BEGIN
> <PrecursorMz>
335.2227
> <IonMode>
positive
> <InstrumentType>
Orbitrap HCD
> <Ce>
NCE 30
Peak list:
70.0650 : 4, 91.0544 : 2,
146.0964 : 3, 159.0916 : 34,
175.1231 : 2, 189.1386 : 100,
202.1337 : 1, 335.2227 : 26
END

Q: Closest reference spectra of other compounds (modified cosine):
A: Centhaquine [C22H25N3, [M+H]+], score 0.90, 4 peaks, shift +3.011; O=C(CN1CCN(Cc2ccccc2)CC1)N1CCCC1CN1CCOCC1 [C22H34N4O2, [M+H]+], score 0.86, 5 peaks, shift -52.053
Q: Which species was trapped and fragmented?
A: [M+H]+
Q: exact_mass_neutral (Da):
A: 334.2157
Q: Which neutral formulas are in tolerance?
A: C13H27F5N4 (-0.5 ppm), C21H26N4 (-1.0 ppm), C18H27FN4O (-4.4 ppm); 10 CHNOPSFCl formulas within 5 ppm
Q: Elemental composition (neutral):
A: C21H26N4
Q: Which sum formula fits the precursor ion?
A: C21H27N4+
Q: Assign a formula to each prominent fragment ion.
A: 189.1386 C12H17N2+; 159.0916 C10H11N2+; 70.0650 C4H8N+
Q: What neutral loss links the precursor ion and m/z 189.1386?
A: C9H10N2
Q: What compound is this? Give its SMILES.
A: CCn1c(CN2CCN(Cc3ccccc3)CC2)nc2ccccc21
Q: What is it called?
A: 2-[(4-benzylpiperazin-1-yl)methyl]-1-ethylbenzimidazole
